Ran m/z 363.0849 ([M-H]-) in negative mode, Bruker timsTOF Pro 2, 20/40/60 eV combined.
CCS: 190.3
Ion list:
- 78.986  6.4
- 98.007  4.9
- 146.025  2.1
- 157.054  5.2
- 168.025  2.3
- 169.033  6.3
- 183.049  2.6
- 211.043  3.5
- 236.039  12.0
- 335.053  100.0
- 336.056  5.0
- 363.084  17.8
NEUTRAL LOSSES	C2H4 (ethylene) to 335.053
FORMULA	C17H20N2O3S2
GROUPS	amide; benzene ring; thiazole
SMILES	Cc1csc(C2(NC(=O)c3cc(S(C)(=O)=O)ccc3C)CCC2)n1
